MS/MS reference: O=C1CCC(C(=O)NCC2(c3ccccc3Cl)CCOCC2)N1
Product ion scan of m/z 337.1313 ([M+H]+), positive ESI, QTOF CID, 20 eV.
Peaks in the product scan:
84.045 26 C4H6NO+
113.072 4 C5H9N2O+
125.016 4 C7H6Cl+
129.067 13 C5H9N2O2+
139.031 2 C8H8Cl+
141.066 13 C6H9N2O2+
163.030 3
209.074 11 C12H14ClO+
226.099 22
337.132 100 C17H22ClN2O3+
Collision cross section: 172.9
